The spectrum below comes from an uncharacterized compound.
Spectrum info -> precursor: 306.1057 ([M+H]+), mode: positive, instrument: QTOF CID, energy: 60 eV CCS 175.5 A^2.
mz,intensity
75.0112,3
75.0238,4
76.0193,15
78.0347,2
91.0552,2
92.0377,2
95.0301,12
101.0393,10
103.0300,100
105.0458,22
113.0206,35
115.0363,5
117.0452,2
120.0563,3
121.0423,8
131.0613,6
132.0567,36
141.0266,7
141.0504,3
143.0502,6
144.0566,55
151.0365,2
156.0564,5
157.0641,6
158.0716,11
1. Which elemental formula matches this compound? C15H13F2N3O2
2. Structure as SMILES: N#Cc1ccnc(NCC(O)COc2ccc(F)c(F)c2)c1
